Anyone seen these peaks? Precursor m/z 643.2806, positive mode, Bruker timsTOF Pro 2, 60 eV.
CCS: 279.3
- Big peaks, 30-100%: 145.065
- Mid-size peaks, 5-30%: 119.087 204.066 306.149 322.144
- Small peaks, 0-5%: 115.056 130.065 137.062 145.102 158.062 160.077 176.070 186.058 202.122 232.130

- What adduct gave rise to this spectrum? [2M+H]+
- Empirical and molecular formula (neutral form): C20H19NO3
- Propose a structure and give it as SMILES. c1c(C(=O)Nc2ccc(C3CC3C(=O)O)cc2)ccc2c1CCC2
- Library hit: rac-(1R,2R)-2-[4-(2,3-dihydro-1H-indene-5-amido)phenyl]cyclopropane-1-carboxylic acid
